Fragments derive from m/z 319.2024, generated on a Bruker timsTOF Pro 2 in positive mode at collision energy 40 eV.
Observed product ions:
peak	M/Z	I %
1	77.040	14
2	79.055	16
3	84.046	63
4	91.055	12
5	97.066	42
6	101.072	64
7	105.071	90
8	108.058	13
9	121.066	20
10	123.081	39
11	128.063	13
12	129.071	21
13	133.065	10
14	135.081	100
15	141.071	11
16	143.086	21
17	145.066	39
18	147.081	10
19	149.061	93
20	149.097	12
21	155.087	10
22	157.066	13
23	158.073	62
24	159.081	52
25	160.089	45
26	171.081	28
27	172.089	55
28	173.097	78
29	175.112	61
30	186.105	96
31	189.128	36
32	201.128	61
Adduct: [M+H]+
Formula: C18H26N2O3
Name: N-{[4-(2-methoxy-5-methylphenyl)oxan-4-yl]methyl}azetidine-1-carboxamide
Smiles: COc1ccc(C)cc1C1(CNC(=O)N2CCC2)CCOCC1
